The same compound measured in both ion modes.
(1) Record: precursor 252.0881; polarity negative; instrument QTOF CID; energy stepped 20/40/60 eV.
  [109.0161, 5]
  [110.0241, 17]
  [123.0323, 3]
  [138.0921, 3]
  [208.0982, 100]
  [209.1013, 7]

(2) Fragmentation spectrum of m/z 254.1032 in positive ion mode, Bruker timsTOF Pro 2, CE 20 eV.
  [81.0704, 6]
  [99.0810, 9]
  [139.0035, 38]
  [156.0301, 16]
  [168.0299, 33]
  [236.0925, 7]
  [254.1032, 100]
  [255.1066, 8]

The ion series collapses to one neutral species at 253.0954 from 252.0881 as [M-H]-; 253.0959 from 254.1032 as [M+H]+.
FORMULA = C12H15NO5
FRAGMENTS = from the [M-H]- precursor, 208.0982 C11H14NO3-; 123.0323 C6H5NO2-; 110.0241 C5H4NO2-
NAME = 5-{[(oxan-3-yl)methyl]carbamoyl}furan-2-carboxylic acid
SMILES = C(NC(=O)c1ccc(C(=O)O)o1)C1CCCOC1
